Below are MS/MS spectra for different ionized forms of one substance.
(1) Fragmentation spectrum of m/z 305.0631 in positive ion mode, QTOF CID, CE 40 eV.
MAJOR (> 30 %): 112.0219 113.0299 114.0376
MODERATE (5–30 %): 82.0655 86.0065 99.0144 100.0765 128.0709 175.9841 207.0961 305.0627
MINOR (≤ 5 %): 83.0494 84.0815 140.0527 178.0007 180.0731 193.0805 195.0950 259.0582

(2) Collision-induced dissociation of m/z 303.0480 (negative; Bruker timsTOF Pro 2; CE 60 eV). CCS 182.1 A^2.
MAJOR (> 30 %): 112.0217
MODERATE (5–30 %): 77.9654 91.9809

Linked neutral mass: 304.0558 from 305.0631 as [M+H]+, 304.0553 from 303.0480 as [M-H]-
Formula	C11H16N2O4S2
Fragments	from the [M-H]- precursor, 112.0217 C5H6NS-, 91.9809 CH2NO2S-, 77.9654 NO2S-
Smiles	CCc1ncc(S(=O)(=O)N2CC(C)C(C(=O)O)C2)s1
